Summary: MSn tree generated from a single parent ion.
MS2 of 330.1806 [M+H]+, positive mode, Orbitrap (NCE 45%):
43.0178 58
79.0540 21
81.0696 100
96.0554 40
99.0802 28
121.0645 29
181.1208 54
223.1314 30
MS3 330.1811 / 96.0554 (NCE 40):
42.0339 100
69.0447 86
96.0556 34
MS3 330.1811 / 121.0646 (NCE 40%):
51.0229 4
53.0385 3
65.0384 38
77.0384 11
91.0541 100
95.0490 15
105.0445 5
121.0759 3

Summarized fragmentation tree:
C18H24N3O3+, minus C14H18O3 gives C4H6N3+
C18H24N3O3+, minus C10H15N3O2 gives C8H9O+
{"formula": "C18H23N3O3", "smiles": "Cc1ccccc1OCC(=O)Nc1cnn(CC2CCCCO2)c1"}
